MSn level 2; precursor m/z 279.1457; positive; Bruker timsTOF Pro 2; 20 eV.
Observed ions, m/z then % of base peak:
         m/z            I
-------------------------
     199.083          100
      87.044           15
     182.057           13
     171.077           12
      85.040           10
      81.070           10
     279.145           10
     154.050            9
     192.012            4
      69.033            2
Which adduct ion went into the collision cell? [M+H]+. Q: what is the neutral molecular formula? C13H18N4O3. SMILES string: CC1(NC(=O)c2cn(C3COCC3O)nn2)CC=CC1.
